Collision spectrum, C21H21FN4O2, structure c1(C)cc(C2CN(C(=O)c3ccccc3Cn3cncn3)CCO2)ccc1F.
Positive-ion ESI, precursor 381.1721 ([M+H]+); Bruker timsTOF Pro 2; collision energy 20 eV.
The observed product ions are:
#1 x=160.076 y=22 C10H10NO+
#2 x=186.067 y=784 C10H8N3O+
#3 x=225.108 y=24
#4 x=229.109 y=28
#5 x=241.103 y=28
#6 x=312.141 y=1000 C19H19FNO2+
#7 x=381.173 y=374 C21H22FN4O2+
CCS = 193.8
